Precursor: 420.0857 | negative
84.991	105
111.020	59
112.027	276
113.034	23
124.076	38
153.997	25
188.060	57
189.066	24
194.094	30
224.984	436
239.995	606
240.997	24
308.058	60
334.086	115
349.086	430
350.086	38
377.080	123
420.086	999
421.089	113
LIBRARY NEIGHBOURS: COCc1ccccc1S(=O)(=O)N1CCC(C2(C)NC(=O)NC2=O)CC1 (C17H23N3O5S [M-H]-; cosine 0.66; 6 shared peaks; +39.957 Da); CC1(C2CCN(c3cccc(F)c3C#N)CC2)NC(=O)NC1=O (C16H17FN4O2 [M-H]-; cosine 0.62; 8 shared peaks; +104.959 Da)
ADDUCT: [M-H]-
CANDIDATE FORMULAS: C21H24ClNO2S2 (-1.7 ppm), C16H18F3N3O5S (+2.5 ppm), C18H19N3O7S (-3.3 ppm), C12H23NO13S (+9.4 ppm); 226 CHNOPSFCl formulas within 10 ppm
FORMULA: C16H18F3N3O5S
PRECURSOR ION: C16H17F3N3O5S-
FRAGMENTS: 377.080 C15H16F3N2O4S-, 239.995 C7H5F3NO3S-, 224.984 C7H4F3O3S-
SMILES: FC(F)(F)Oc1cccc(S(=O)(=O)N2CCC(C3(C)NC(=O)NC3=O)CC2)c1
INSTRUMENT: Bruker timsTOF Pro 2
COLLISION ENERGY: 40 eV
CCS: 186.0
